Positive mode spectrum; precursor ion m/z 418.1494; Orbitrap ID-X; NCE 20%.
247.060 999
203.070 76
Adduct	[M+NH4]+
Formula	C21H20O8
Fragments	247.060 C13H11O5+; 203.070 C12H11O3+
Rdbe	12
Class	Lignans, neolignans and related compounds / Lignan lactones
Np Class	Shikimates and Phenylpropanoids / Lignans / Arylnaphthalene and aryltetralin lignans
Name	4-hydroxy-9-(4-hydroxy-3,5-dimethoxy-phenyl)-5a,6,8a,9-tetrahydro-5H-isobenzofuro[6,5-f][1,3]benzodioxol-8-one
Smiles	O(C)c1cc(C2c3cc4c(c(O)c3CC3COC(=O)C32)OCO4)cc(OC)c1O
Reported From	Podophyllum peltatum, Sinopodophyllum hexandrum, Linum flavum, Linum capitatum and others
